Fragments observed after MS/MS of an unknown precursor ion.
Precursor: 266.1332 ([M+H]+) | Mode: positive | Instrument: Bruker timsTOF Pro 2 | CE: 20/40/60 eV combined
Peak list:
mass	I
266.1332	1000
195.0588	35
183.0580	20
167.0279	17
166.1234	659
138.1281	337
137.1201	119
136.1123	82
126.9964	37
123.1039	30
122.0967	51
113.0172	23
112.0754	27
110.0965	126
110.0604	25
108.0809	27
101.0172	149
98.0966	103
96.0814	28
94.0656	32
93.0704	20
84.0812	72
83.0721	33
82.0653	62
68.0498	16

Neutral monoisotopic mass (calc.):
265.1249
Parent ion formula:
C13H20N3OS+
Key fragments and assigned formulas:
166.1234 C10H16NO+; 138.1281 C9H16N+; 137.1201 C9H15N+; 136.1123 C9H14N+; 110.0965 C7H12N+; 101.0172 C3H5N2S+; 98.0966 C6H12N+; 84.0812 C5H10N+
What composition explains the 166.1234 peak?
C10H16NO+
Neutral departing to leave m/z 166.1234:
C3H4N2S
Telltale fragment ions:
84.0812 = tetrahydropyridinium (piperidine type)
Best-fit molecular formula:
C13H19N3OS
What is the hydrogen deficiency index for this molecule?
6
Please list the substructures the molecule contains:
amide; tertiary amine; piperidine; thiazole
Any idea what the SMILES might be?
C=C(C)CN1CCCC(C(=O)Nc2nccs2)C1
